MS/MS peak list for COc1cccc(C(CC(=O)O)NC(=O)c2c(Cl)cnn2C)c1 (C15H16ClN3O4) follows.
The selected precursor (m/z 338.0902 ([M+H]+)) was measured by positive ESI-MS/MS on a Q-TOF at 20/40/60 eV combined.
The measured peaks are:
pico 75.9950 intens. 16
pico 77.0389 intens. 12 = C6H5+
pico 94.0415 intens. 18
pico 109.0651 intens. 71 = C7H9O+
pico 117.0216 intens. 51 = C4H6ClN2+
pico 137.0599 intens. 100 = C8H9O2+
pico 143.0010 intens. 32 = C5H4ClN2O+
pico 160.0275 intens. 39 = C5H7ClN3O+
pico 161.0599 intens. 9 = C10H9O2+
pico 162.0561 intens. 7 = C9H8NO2+
pico 179.0710 intens. 11 = C10H11O3+
pico 278.0686 intens. 16 = C13H13ClN3O2+
pico 338.0905 intens. 63 = C15H17ClN3O4+
Collision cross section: 181.2
